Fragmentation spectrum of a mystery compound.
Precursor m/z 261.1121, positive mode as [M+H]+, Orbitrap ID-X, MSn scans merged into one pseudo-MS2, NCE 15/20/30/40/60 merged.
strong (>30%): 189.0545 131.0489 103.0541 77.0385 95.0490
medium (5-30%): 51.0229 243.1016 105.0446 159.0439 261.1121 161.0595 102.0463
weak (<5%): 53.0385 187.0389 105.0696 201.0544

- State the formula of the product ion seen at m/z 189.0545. C11H9O3+
- Which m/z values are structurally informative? 77.0385 = phenyl
- Which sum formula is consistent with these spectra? C15H16O4
- Sum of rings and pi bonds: 8
- Class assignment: Phenylpropanoids and polyketides / Coumarins and derivatives
- What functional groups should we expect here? ketone, methoxy, benzene ring
- Proposed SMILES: COc1ccc2ccc(=O)oc2c1CC(=O)C(C)C
- Proposed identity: Isomeranzin
- Which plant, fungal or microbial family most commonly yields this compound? Rutaceae
